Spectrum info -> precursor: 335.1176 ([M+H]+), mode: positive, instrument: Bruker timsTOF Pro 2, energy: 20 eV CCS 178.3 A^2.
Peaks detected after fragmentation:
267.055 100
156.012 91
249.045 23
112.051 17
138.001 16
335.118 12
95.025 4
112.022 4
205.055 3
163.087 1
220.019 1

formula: C15H18N4O3S
smiles: O=C(O)c1csc(CCNC(=O)c2ccnn2C2CCCC2)n1
